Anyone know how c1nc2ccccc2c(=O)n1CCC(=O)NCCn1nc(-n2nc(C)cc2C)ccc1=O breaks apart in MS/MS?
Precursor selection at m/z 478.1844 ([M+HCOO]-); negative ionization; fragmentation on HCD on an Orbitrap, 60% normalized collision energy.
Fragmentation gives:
44.998 717
133.076 93
145.040 363
189.077 999
